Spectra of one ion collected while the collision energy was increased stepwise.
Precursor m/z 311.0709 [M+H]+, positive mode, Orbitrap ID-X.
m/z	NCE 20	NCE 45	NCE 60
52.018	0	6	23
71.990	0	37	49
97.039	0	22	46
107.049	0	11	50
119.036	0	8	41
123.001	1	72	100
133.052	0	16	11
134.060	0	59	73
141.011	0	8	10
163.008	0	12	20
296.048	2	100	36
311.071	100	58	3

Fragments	296.048 C13H8N6OS+; 107.049 C7H7O+
Formula	C14H10N6OS
Smiles	COc1ccccc1-c1nnc2sc(-c3cnccn3)nn12
